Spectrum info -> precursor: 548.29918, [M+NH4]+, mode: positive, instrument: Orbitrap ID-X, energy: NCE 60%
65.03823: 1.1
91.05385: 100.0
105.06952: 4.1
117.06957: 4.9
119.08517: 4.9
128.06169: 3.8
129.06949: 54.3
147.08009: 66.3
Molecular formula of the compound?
C33H38O6
Notes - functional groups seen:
ester, benzene ring
What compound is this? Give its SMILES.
C(CCc1ccccc1)C(=O)OCC(COC(=O)CCCc1ccccc1)OC(=O)CCCc1ccccc1
Name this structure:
Glycerol phenylbutyrate
